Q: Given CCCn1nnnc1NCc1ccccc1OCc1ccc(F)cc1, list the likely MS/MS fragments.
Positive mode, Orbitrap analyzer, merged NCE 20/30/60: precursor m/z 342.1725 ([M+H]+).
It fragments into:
mz | int | assignment
107.0489 | 0.06 | C7H7O+
109.0445 | 1.00 | C7H6F+
128.0929 | 0.02 | C4H10N5+
215.0868 | 0.02 | C14H12FO+
236.1307 | 0.28 | 
342.1720 | 0.24 | C18H21FN5O+
